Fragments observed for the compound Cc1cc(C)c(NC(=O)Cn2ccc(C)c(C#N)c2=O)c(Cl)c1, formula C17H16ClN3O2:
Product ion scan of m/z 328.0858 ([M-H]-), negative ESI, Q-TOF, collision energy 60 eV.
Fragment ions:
133.040:100 105.045:12 92.050:7 104.049:7 118.030:6 132.032:4 89.013:3
